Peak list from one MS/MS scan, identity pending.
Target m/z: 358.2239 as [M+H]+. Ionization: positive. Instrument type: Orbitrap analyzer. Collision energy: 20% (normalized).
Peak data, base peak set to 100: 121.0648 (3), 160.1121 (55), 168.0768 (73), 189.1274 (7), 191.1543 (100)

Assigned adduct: [M+H]+. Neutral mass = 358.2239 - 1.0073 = 357.2166 Da.
16 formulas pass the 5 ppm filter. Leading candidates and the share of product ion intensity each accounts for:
C11H29ClFN9O -0.4 ppm, 76%
C19H27N5O2 +0.4 ppm, 100%
C16H28FN5O3 -2.8 ppm, 100%
C17H32N3O3P -4.2 ppm, 100%
Fragment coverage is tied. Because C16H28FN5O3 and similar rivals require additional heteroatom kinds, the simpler C19H27N5O2 is chosen (+0.4 ppm; RDBE 9).
MS2 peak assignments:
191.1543 C12H19N2+, loss of C7H9N3O2
168.0768 C7H10N3O2+, loss of C12H18N2
160.1121 C11H14N+, loss of C8H14N4O2
Here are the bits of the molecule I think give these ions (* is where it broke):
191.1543 *N(C)C1CCCN(c2ccccc2)C1
168.0768 *C(=O)Nc1ccn(CCOC)n1
160.1121 *C1CCCN(c2ccccc2)C1
The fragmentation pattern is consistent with COCCn1ccc(NC(=O)N(C)C2CCCN(c3ccccc3)C2)n1, formula C19H27N5O2.
